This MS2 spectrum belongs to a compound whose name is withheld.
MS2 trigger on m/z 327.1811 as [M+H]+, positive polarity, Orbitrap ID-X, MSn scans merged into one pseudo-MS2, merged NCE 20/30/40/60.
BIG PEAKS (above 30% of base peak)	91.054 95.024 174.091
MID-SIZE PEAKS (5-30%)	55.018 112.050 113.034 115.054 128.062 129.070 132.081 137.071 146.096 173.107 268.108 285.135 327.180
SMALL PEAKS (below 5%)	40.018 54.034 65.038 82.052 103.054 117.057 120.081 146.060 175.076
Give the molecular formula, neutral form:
C18H22N4O2
Candidate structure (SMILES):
CC(C)n1nccc1C(=O)NC1CCC(=O)NC1c1ccccc1
